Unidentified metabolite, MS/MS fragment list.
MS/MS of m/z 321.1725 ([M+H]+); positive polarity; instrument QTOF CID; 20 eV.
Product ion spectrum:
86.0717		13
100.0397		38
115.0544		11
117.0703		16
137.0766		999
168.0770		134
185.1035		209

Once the [M+H]+ adduct is accounted for, M = 321.1725 - 1.0073 = 320.1652 Da.
28 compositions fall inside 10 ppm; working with C16H21FN4O2 (+1.2 ppm; RDBE 8).
Product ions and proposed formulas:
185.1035 C7H13N4O2+, loss of C9H9F
168.0770 C7H10N3O2+, loss of C9H12FN
137.0766 C9H10F+, loss of C7H12N4O2
Which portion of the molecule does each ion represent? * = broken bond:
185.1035 *NC(=O)CCc1nc(N(C)C)no1
168.0770 *C(=O)CCc1nc(N(C)C)no1
137.0766 *C(C)c1ccc(F)c(C)c1
The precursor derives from 3-[3-(dimethylamino)-1,2,4-oxadiazol-5-yl]-N-[(1R)-1-(4-fluoro-3-methylphenyl)ethyl]propanamide (C16H21FN4O2), SMILES Cc1cc(C(C)NC(=O)CCc2nc(N(C)C)no2)ccc1F.
